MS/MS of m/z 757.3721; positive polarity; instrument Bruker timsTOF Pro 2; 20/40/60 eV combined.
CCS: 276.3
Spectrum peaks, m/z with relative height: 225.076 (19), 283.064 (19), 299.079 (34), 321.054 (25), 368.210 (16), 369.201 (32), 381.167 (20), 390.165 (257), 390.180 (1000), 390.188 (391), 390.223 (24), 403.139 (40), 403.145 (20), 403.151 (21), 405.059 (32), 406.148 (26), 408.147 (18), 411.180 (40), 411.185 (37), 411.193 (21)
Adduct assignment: [2M+Na]+. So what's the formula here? C21H25N3O3. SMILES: c1ccc(C(=O)N(C)C)cc1NC(=O)CN1CC(CC)Oc2ccccc21. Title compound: 3-[2-(2-ethyl-3,4-dihydro-2H-1,4-benzoxazin-4-yl)acetamido]-N,N-dimethylbenzamide.
